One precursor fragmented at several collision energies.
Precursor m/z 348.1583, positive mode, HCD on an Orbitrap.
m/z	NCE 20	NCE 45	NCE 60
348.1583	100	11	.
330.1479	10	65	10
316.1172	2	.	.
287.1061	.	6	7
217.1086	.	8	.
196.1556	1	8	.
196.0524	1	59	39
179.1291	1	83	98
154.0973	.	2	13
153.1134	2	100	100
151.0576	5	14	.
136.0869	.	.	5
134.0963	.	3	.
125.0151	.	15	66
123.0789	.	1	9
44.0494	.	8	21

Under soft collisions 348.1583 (C17H23ClN5O+) leads; under hard collisions 153.1134 (C7H13N4+) leads.
Fragmented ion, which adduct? [M+H]+. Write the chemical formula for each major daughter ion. 330.1479 C17H21ClN5+, 196.0524 C10H11ClNO+, 179.1291 C9H15N4+, 153.1134 C7H13N4+, 125.0151 C7H6Cl+, 44.0494 C2H6N+. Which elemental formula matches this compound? C17H22ClN5O. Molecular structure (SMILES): Cc1cc(N(C)C)nc(NCCNC(=O)Cc2ccc(Cl)cc2)n1.
